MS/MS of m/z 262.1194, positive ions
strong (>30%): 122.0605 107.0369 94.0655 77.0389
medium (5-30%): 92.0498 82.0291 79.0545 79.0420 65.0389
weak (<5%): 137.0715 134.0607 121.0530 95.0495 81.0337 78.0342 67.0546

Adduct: [M+H]+
Formula: C13H15N3O3
Smiles: C(=O)(c1cc(C)no1)N(C)Cc1cccc(OC)n1
Instrument: Bruker timsTOF Pro 2
Collision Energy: 40 eV
Ccs: 157.7
